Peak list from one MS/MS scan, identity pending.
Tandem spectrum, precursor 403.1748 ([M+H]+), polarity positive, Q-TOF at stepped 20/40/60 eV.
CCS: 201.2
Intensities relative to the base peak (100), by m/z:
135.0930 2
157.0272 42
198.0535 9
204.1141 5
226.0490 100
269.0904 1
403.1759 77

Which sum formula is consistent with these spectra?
C21H21F3N4O
Structure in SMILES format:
c1c(C(F)(F)F)ccc2c1cc(C(=O)N1CCN(c3cc(C)ccn3)CC1)n2C
